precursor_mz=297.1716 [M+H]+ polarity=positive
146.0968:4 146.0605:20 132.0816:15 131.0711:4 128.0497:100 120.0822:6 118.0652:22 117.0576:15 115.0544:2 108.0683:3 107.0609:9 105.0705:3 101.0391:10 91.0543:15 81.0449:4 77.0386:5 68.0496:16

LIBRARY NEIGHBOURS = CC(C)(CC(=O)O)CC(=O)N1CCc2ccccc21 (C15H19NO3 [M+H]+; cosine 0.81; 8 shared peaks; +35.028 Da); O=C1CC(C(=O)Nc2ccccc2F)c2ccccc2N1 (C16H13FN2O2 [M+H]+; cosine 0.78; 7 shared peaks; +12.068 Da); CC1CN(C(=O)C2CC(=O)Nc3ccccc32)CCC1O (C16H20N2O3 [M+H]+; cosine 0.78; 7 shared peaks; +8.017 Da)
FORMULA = C17H20N4O
PRECURSOR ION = C17H21N4O+
DIAGNOSTIC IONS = 91.0543 = benzyl/tropylium; 77.0386 = phenyl
SMILES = O=C(CCN1CC(n2cccn2)C1)N1CCc2ccccc21
NAME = 1-(2,3-dihydro-1H-indol-1-yl)-3-[3-(1H-pyrazol-1-yl)azetidin-1-yl]propan-1-one
INSTRUMENT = Bruker timsTOF Pro 2
COLLISION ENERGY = 60 eV
CCS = 174.4
